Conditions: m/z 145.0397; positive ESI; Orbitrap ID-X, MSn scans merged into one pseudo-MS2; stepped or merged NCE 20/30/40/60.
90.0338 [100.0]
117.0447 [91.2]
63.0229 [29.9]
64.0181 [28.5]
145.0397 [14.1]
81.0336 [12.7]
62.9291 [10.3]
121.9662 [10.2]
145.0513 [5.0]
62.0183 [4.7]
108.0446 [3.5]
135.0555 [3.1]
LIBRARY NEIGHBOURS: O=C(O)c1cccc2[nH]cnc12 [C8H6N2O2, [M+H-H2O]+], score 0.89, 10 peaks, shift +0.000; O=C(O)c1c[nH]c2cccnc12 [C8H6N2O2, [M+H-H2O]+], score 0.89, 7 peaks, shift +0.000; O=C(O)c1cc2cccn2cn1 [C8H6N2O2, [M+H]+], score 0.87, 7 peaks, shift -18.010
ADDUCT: [M+H-H2O]+
NEUTRAL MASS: 162.0429
FORMULA: C8H6N2O2
SMILES: c1ccc2cn[nH]c2c1C(=O)O
NAME: 1H-Indazole-7-carboxylic acid
